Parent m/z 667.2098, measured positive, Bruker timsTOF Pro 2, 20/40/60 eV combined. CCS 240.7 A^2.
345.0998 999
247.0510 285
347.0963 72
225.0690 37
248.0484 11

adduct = [2M+Na]+
formula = C14H18N4O3S
